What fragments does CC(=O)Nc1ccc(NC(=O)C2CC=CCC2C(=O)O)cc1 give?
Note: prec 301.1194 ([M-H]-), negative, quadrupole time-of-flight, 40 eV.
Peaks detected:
(257.1290 5) C15H17N2O2- / (175.0515 22) C9H7N2O2- / (151.0400 5) C8H7O3- / (149.0724 100) C8H9N2O- / (133.0411 10) C7H5N2O- / (133.0299 2) C8H5O2- / (107.0526 20) / (106.0543 27) C6H6N2- / (79.0561 3) C6H7-
